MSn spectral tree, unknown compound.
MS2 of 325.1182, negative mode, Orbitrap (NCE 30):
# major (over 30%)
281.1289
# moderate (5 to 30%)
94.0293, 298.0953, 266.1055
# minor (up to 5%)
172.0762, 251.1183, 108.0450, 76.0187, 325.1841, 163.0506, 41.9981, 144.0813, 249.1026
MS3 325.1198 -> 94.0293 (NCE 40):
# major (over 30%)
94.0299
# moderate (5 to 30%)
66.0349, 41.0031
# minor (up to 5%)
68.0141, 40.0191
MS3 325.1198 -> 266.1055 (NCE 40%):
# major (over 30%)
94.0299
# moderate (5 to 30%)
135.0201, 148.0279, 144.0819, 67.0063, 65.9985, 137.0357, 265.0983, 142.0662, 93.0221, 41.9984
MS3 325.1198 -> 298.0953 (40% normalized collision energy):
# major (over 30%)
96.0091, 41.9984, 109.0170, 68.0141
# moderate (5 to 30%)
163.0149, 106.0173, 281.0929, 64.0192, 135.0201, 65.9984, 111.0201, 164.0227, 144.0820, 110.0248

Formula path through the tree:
C18H17N2O4- -(C13H13NO3)-> C5H4NO-
C18H17N2O4- -(C2H3O2)-> C16H14N2O2-
C18H17N2O4- -(C2H3)-> C16H14N2O4-
Question: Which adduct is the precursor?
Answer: [M-H]-
Question: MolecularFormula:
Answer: C18H18N2O4
Question: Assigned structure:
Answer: COc1cc(C(=O)O)nc(C(=O)NCC2(c3ccccc3)CC2)c1
